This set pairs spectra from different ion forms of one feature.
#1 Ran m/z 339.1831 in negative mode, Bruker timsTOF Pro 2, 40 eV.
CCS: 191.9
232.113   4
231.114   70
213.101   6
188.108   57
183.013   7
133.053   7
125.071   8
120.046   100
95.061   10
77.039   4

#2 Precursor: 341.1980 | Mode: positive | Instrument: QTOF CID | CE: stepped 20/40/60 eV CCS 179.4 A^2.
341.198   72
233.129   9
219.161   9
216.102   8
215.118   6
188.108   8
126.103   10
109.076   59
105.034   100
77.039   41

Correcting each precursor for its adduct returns 340.1904 from 339.1831 as [M-H]-, 340.1907 from 341.1980 as [M+H]+.
formula	C19H24N4O2
fragments	from the [M+H]+ precursor, 233.129 C13H17N2O2+, 126.103 C6H12N3+, 109.076 C6H9N2+, 105.034 C7H5O+, 77.039 C6H5+
smiles	CCc1cc(CNC(=O)C2CCN(C(=O)c3ccccc3)CC2)[nH]n1
name	1-benzoyl-N-[(3-ethyl-1H-pyrazol-5-yl)methyl]piperidine-4-carboxamide
